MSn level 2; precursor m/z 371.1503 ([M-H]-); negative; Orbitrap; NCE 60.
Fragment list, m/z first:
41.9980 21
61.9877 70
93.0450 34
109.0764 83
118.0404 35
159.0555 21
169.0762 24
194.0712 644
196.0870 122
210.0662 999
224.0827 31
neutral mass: 372.1586
precursor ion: C22H19N4O2-
fragments: 224.0827 C13H10N3O-, 210.0662 C12H8N3O-, 196.0870 C12H10N3-, 194.0712 C12H8N3-, 118.0404 C6H4N3-
diagnostic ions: 41.9980 = cyanate
formula: C22H20N4O2
rdbe: 15
groups: amide, benzene ring, pyridine, imidazole
smiles: Cc1cccc(NC(=O)Cn2c(=O)n(-c3ccccc3)c3ncccc32)c1C
